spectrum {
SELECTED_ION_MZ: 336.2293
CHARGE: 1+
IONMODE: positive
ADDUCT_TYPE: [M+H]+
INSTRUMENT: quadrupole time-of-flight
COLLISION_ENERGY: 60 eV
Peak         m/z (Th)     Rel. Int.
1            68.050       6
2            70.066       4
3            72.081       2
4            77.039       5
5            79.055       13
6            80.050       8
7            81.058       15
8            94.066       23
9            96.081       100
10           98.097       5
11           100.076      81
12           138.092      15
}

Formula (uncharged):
C18H29N3O3
Q: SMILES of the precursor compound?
CC(C)(C)c1cnc(CN2CCCCC2C(=O)N2CCOCC2)o1
